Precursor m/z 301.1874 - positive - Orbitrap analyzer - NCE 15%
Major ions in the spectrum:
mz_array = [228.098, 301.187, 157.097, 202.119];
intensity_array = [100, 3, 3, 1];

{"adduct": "[M+H]+", "formula": "C13H24N4O4", "fragments": "228.098 C9H14N3O4+", "smiles": "CCCCNC(=O)NC(=O)CN1CCCC(O)(C(N)=O)C1"}
